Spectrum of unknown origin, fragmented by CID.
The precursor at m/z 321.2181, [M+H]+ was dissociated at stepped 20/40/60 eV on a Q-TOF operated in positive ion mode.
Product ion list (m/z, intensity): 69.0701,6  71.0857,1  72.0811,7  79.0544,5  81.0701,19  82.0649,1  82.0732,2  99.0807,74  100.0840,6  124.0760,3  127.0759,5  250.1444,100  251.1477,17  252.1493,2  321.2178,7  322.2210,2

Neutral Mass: 320.2100
Neutral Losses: C4H9N (pyrrolidine) to 250.1444
Formula: C18H28N2O3
Groups: amide, tertiary amine, pyrrolidine, furan
Smiles: C1CC(C)(C(=O)NCC(c2ccc(C)o2)N2CCCC2)CCO1
